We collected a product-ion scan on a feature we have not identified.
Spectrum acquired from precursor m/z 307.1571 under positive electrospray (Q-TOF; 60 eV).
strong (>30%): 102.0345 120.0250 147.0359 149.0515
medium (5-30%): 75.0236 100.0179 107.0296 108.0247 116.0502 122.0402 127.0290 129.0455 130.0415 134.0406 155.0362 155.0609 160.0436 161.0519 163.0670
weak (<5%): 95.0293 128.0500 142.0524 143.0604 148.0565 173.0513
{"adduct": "[M+H]+", "formula": "C15H19FN4O2", "smiles": "CN(CC(N)=O)CC1CN(c2ccc(C#N)cc2F)CCO1"}
